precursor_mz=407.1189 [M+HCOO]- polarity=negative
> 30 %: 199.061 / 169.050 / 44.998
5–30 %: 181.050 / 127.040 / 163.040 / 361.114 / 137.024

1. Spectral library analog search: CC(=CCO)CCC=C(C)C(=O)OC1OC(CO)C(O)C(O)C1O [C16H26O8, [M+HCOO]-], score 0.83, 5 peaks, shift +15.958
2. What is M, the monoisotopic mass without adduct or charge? 362.1213
3. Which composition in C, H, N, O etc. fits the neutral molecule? C15H22O10
4. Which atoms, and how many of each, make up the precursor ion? C16H23O12-
5. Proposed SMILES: OCC1OC(OC2OC=CC3C(O)C4OC4(CO)C23)C(O)C(O)C1O
6. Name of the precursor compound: Catalpol
7. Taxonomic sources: Rehmannia glutinosa, Argylia radiata and others
8. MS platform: Orbitrap ID-X
9. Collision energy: 20% (normalized)
